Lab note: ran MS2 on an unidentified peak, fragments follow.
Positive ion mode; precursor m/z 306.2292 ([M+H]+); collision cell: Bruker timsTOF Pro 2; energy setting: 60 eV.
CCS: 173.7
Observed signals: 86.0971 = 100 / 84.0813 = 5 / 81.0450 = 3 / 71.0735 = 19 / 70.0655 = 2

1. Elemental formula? C16H27N5O
2. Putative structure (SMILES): C(c1ncccn1)N(C)C1CCN(C(=O)C(CC)N(C)C)C1
